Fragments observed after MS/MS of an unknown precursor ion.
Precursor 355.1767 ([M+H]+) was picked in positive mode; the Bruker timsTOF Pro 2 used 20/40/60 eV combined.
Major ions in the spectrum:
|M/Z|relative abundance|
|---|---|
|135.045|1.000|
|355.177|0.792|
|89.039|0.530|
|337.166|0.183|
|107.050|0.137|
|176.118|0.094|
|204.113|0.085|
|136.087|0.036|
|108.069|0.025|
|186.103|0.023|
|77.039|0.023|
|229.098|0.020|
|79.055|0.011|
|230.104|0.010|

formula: C19H22N4O3
smiles: Cc1nccc(CN2CCCC(NC(=O)c3cccc(CO)c3)C2=O)n1
